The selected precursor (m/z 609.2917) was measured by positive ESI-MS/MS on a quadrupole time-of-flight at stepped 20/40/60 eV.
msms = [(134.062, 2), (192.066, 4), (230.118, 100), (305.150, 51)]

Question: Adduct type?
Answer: [2M+H]+
Question: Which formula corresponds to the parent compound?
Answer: C16H20N2O4
Question: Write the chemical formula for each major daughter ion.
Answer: 305.150 C16H21N2O4+; 230.118 C14H16NO2+; 192.066 C10H10NO3+
Question: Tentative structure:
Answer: O=C(O)CNC(=O)c1ccc(CNC(=O)C2CCCC2)cc1
Question: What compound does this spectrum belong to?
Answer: 2-({4-[(cyclopentylformamido)methyl]phenyl}formamido)acetic acid
